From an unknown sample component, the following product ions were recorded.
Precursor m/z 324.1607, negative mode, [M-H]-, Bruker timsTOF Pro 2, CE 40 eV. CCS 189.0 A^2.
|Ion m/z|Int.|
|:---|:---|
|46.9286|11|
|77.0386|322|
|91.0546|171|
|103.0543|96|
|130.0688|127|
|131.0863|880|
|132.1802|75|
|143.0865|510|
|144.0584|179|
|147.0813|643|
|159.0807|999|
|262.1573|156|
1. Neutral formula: C20H23NO3
2. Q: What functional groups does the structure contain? carboxylic acid; alcohol; tertiary amine; benzene ring; piperidine
3. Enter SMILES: C1CC(c2ccccc2)C(CO)CN1Cc1ccccc1C(=O)O
